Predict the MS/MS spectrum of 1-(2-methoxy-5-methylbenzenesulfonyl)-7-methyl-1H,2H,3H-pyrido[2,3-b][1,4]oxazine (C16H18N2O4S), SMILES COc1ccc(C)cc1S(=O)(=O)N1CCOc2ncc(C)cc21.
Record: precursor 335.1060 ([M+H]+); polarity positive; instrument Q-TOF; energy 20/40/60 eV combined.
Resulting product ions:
80.050	0.18
94.066	0.18
109.053	0.46
122.061	0.12
123.068	0.55
149.071	0.39
150.079	0.81
335.107	1.00
CCS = 172.9
